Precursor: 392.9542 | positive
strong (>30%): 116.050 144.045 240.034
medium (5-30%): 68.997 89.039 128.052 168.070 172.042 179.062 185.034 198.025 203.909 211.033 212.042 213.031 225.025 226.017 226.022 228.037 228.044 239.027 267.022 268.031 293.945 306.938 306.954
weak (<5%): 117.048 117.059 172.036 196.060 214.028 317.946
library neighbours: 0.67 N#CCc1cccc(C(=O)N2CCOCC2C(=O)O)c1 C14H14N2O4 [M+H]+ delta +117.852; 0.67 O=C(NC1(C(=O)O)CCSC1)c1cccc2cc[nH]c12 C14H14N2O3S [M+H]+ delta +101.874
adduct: [M+H]+
neutral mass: 391.9466
formula: C15H9BrN2O4S
fragments: 268.031 C14H8N2O2S+; 267.022 C14H7N2O2S+; 89.039 C7H5+
rdbe: 12
groups: carboxylic acid, phenol, benzene ring, thiophene, pyrimidine, aryl bromide
smiles: O=C(O)c1cc(C=Cc2nc3sc(Br)cc3c(=O)[nH]2)ccc1O
instrument: Bruker timsTOF Pro 2
collision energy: 60 eV
ccs: 176.0
